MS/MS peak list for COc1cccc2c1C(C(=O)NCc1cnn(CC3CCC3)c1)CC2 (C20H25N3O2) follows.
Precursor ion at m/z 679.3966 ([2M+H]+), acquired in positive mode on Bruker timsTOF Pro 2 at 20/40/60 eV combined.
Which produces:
Dominant:
340.2020,137.1079,149.1067
Intermediate:
147.0793,176.1055,81.0442
Collision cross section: 261.2
